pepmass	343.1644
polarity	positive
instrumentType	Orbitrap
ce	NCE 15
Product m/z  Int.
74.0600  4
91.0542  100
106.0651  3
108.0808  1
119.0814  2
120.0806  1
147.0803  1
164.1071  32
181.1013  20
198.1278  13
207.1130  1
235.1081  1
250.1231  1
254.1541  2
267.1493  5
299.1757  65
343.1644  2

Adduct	[M+H]+
Neutral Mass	342.1580
Fragments	299.1757 C18H23N2O2+, 267.1493 C17H19N2O+, 164.1071 C10H14NO+, 91.0542 C7H7+, 74.0600 C3H8NO+
Neutral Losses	CO2 (carbon dioxide) to 299.1757
Diagnostic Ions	91.0542 = benzyl/tropylium
Formula	C19H22N2O4
Smiles	c1ccccc1CNC(=O)C(COC)NC(=O)OCc1ccccc1
